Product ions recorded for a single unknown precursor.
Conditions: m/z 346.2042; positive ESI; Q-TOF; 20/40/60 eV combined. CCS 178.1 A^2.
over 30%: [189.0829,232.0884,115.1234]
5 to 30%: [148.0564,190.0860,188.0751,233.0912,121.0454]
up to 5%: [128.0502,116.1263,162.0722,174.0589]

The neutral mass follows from [M+H]+ as 346.2042 - 1.0073 = 345.1969 Da.
Got 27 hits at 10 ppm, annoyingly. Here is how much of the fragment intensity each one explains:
C18H24FN5O +1.3 ppm, 95%
C17H31NO4S -1.3 ppm, 47%
C10H28FN7O3S +3.1 ppm, 75%
C13H27N7O2S +6.5 ppm, 65%
best_formula=C18H24FN5O ppm_error=+1.3 rdbe=9
Assigned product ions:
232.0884 C12H11FN3O+, loss of C6H14N2
189.0829 C11H10FN2+, loss of C7H15N3O
188.0751 C11H9FN2+, loss of C7H16N3O
115.1234 C6H15N2+, loss of C12H10FN3O
Annotated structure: N-[(3-fluorophenyl)(1-methyl-1H-imidazol-2-yl)methyl]-4-methyl-1,4-diazepane-1-carboxamide (C18H24FN5O), c1ccc(C(NC(=O)N2CCCN(C)CC2)c2nccn2C)cc1F
